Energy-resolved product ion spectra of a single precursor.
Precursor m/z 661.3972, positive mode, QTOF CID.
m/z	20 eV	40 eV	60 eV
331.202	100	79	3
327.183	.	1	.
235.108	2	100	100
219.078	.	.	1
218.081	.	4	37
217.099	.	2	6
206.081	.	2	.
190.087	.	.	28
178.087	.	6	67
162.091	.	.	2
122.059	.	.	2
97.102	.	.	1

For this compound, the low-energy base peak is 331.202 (C19H27N2O3+) and the high-energy base peak is 235.108 (C12H15N2O3+).
1. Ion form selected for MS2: [2M+H]+
2. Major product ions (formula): 331.202 C19H27N2O3+, 235.108 C12H15N2O3+, 218.081 C12H12NO3+, 190.087 C11H12NO2+, 178.087 C10H12NO2+
3. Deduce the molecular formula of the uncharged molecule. C19H26N2O3
4. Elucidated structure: C(=O)(COc1cccc(N2CCCC2=O)c1)NC1CCCCCC1
